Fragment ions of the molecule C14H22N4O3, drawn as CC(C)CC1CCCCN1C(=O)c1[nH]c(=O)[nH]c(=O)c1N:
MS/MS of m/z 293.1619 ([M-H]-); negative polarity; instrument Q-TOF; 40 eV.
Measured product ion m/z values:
81.9945=781, 82.0186=124 [C3H2N2O-], 83.0250=211 [C3H3N2O-], 109.0039=999 [C4HN2O2-], 109.0067=238, 111.0198=54 [C4H3N2O2-], 121.0404=32, 152.0091=84 [C5H2N3O3-], 250.1567=897 [C13H20N3O2-], 293.1605=639 [C14H21N4O3-].
